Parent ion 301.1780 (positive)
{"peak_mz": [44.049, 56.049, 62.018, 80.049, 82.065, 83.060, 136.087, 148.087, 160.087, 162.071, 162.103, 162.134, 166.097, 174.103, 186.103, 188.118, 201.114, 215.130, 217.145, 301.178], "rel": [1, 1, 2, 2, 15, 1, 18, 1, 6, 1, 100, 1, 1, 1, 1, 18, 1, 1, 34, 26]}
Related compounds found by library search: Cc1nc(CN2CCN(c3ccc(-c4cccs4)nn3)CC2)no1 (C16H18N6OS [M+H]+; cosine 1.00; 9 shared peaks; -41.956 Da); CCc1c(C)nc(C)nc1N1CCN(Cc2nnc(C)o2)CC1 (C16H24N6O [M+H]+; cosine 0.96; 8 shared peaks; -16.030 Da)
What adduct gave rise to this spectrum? [M+H]+
Possible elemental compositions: C12H21FN6O2 (-0.9 ppm), C14H24F4O2 (-1.7 ppm), C15H20N6O (+2.9 ppm); 10 CHNOPSFCl formulas within 5 ppm
Which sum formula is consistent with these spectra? C15H20N6O
For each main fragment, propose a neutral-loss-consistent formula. 217.145 C12H17N4+; 188.118 C11H14N3+; 162.103 C9H12N3+
Unsaturation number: 9
Molecular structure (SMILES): Cc1nc(CN2CCN(c3ccc(C4CC4)nn3)CC2)no1
Instrument: Orbitrap ID-X
Which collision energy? NCE 30%
